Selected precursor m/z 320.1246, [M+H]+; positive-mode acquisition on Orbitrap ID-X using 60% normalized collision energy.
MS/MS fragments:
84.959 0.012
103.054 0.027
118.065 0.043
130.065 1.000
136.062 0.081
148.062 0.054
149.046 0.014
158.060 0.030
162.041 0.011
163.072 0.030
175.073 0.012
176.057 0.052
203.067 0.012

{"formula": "C16H13N7O", "smiles": "O=C(Cn1ccc2ccccc21)Nc1cc(-n2cncn2)ncn1"}
